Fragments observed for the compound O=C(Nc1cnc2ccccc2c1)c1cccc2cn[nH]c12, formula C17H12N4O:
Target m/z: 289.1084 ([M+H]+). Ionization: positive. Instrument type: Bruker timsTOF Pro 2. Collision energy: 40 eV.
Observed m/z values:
90.0338 (8), 117.0450 (27), 118.0653 (3), 128.0499 (2), 145.0401 (100), 145.0766 (52), 146.0599 (3), 171.0560 (17)
